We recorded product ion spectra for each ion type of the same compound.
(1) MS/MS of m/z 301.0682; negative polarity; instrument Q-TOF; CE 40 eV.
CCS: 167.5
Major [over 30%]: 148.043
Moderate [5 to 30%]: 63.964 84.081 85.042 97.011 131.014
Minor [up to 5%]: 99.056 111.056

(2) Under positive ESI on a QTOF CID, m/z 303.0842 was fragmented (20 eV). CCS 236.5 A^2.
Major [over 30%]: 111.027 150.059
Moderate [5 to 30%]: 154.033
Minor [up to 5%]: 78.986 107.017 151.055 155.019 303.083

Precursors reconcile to 302.0755 from 301.0682 as [M-H]-; 302.0769 from 303.0842 as [M+H]+.
formula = C12H18N2O3S2
fragments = from the [M-H]- precursor, 148.043 C5H10NO2S-; 97.011 C5H5S-; 85.042 C3H5N2O-; 84.081 C5H10N-; 63.964 O2S-
smiles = CC1CS(=O)(=O)CCN1C(=O)NCCc1cccs1
